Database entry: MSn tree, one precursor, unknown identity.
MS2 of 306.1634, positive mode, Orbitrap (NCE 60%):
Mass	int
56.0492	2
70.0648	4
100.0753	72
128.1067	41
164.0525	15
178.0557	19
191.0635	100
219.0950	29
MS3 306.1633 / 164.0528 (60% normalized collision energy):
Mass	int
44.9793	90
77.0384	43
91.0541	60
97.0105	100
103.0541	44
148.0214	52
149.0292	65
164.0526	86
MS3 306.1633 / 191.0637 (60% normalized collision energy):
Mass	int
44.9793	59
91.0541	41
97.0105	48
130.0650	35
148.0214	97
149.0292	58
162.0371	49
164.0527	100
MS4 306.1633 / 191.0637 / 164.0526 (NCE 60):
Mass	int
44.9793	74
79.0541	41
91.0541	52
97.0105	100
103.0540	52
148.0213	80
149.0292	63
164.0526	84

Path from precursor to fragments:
C16H24N3OS+, minus C7H14N2O gives C9H10NS+
C16H24N3OS+, minus C6H13NO gives C10H11N2S+, minus CHN gives C9H10NS+
adduct	[M+H]+
formula	C16H23N3OS
smiles	Cc1ccc2sc(NCCCN3CCOCC3)nc2c1C
